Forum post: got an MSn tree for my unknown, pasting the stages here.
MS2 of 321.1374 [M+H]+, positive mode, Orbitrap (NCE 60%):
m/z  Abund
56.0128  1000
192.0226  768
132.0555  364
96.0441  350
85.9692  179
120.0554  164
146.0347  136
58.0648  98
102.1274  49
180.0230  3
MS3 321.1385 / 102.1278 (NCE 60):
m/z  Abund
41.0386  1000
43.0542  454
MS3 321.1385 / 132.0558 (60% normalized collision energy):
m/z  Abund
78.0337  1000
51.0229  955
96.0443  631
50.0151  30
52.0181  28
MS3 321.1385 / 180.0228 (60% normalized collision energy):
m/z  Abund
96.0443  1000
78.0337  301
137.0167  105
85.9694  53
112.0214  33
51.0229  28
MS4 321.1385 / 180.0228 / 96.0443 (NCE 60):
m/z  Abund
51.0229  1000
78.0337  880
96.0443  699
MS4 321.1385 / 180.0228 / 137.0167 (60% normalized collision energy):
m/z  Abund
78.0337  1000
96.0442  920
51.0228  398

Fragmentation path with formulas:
C15H21N4O2S+, minus C9H5N3O2S gives C6H16N+
C15H21N4O2S+, minus C8H15NO gives C7H6N3OS+, minus C2N2S gives C5H6NO+
C15H21N4O2S+, minus C8H15NO gives C7H6N3OS+, minus CHNO gives C6H5N2S+
{"formula": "C15H20N4O2S", "smiles": "CC(C)N(C(=O)CSc1nc(=O)n2ccccc2n1)C(C)C"}
